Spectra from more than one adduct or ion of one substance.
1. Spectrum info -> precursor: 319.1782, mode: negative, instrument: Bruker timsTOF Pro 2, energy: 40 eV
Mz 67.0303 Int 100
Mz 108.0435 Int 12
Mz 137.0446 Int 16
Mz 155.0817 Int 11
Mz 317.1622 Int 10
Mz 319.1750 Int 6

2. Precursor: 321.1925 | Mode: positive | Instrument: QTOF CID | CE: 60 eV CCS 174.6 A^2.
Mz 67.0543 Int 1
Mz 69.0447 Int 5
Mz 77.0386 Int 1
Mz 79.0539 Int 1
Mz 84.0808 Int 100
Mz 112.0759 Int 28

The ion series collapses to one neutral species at 320.1855 from 319.1782 as [M-H]-; 320.1852 from 321.1925 as [M+H]+.
What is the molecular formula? C16H24N4O3
Identify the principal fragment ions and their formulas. from the [M-H]- precursor, 155.0817 C7H11N2O2-; 108.0435 C6H6NO-; 67.0303 C3H3N2-
What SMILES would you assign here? O=C(CN1CCCCC1=O)NC1CC(Cn2ccnc2)CC1O
